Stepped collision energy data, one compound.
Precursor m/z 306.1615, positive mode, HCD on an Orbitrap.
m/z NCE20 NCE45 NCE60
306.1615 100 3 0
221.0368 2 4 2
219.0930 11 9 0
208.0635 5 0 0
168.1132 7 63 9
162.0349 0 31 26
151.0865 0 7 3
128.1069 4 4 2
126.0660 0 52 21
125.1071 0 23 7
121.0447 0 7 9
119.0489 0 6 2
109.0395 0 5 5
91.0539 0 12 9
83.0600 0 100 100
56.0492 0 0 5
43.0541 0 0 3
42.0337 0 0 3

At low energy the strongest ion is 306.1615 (C16H21FN3O2+), but at high energy 83.0600 (C4H7N2+) outgrows it.
{"adduct": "[M+H]+", "fragments": "168.1132 C8H14N3O+; 162.0349 C9H5FNO+; 126.0660 C5H8N3O+; 125.1071 C7H13N2+; 91.0539 C7H7+; 83.0600 C4H7N2+", "formula": "C16H20FN3O2", "smiles": "CC(C)c1cc(C(=O)NC(CO)c2ccc(F)cc2)n(C)n1"}
